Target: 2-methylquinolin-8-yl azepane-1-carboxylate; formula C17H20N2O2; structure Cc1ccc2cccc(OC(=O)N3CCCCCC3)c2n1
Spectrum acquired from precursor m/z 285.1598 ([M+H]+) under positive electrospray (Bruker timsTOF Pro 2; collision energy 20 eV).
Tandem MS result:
83.087	5	C6H11+
98.097	5	C6H12N+
126.092	100	C7H12NO+
186.056	24	C11H8NO2+
285.161	40	C17H21N2O2+
